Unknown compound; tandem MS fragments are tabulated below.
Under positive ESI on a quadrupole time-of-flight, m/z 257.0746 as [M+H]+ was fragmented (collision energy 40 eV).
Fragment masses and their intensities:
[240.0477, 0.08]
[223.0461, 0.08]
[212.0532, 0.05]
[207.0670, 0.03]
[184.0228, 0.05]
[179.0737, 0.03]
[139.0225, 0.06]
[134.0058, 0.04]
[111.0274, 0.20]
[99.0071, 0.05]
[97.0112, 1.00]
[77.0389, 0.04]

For [M+H]+ the neutral molecule weighs 257.0746 - 1.0073 = 256.0673.
Against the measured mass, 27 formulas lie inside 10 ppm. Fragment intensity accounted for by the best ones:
C14H12N2OS +1.1 ppm, 97%
C11H13FN2O2S -3.3 ppm, 93%
C11H10F2N2O3 +5.4 ppm, 87%
Top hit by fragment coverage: C14H12N2OS [+1.1 ppm, RDBE 10]
Explained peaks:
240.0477 C14H10NOS+, loss of ammonia (H3N)
212.0532 C13H10NS+, loss of formamide (or NH3 + CO) (CH3NO)
139.0225 C7H7OS+, loss of C7H6N2
111.0274 C6H7S+, loss of C8H6N2O
97.0112 C5H5S+, loss of C9H8N2O
Spectrum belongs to N-(2-cyanophenyl)-3-(thiophen-3-yl)propanamide (C14H12N2OS); structure given as C(Cc1ccsc1)C(=O)Nc1ccccc1C#N.
